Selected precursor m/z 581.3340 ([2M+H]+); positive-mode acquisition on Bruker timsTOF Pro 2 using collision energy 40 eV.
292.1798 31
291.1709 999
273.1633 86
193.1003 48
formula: C16H22N2O3
groups: amide, pyridine, morpholine
smiles: c1c(C(=O)N2CC(C)(C)OC3(CCCC3)C2)cc[nH]c1=O
